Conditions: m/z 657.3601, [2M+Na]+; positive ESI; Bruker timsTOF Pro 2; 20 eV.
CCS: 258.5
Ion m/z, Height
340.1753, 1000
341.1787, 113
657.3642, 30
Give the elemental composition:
C16H23N5O2
